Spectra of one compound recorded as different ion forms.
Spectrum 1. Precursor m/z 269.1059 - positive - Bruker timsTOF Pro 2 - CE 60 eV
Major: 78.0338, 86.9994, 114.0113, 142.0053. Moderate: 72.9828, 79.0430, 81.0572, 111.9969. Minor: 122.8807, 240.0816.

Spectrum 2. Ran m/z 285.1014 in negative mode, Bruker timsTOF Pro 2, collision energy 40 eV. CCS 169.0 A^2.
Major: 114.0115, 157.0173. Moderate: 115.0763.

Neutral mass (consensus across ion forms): 286.1092 from 269.1059 as [M+H-H2O]+, 286.1087 from 285.1014 as [M-H]-
formula: C13H19ClN2O3
fragments: from the [M-H]- precursor, 157.0173 C6H6ClN2O-, 115.0763 C6H11O2-, 114.0115 C5H5ClN-
smiles: CCC(CC)(CNC(=O)c1cc(Cl)cn1C)C(=O)O
